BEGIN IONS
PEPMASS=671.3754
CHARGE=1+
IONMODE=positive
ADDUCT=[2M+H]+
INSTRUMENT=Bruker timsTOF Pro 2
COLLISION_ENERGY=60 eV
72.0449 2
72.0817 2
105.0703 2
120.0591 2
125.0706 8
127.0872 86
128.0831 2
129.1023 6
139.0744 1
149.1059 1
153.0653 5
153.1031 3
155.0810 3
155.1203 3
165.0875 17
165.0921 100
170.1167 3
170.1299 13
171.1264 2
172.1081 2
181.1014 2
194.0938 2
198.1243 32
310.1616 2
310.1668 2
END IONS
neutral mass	335.1845
formula	C17H25N3O4
fragments	170.1299 C8H16N3O+, 165.0921 C10H13O2+, 127.0872 C6H11N2O+
smiles	CCN1CCN(C(=O)NC(C)c2ccc(OC)cc2OC)CC1=O
